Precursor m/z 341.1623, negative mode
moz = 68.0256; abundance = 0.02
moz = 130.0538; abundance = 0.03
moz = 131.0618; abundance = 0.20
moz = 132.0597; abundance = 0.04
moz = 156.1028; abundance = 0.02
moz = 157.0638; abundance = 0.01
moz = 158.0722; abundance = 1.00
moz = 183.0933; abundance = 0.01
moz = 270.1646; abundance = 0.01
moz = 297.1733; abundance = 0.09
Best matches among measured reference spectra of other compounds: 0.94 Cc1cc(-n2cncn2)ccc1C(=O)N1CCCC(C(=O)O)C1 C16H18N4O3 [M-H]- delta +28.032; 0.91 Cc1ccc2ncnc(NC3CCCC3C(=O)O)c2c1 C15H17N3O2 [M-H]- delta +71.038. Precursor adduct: [M-H]-. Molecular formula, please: C18H22N4O3. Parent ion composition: C18H21N4O3-. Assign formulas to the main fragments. 297.1733 C17H21N4O-, 158.0722 C9H8N3-. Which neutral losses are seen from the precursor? CO2 (carbon dioxide) to 297.1733. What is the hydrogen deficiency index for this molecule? 10. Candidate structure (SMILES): Cc1cc(-n2cncn2)ccc1C(=O)N1CCCCC1CCC(=O)O. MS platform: Bruker timsTOF Pro 2. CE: 40 eV. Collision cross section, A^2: 189.9.
